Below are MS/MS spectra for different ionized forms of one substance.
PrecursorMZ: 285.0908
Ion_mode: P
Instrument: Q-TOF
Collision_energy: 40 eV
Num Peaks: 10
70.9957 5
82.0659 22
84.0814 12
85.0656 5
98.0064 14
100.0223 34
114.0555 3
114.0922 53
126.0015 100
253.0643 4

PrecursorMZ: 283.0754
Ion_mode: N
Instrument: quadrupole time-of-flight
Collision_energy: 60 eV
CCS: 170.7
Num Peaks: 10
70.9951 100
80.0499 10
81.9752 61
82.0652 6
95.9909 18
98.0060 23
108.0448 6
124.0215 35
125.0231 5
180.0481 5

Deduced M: 284.0835 from 285.0908 as [M+H]+, 284.0827 from 283.0754 as [M-H]-.
Top-ranked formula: C12H16N2O4S
What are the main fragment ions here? from the [M-H]- precursor, 108.0448 C6H6NO-; 98.0060 C4H4NS-; 95.9909 C4H2NS-; 81.9752 C3NS-; 80.0499 C5H6N-
Assigned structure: O=C(c1scnc1C)N1CCCC1(COC)C(=O)O
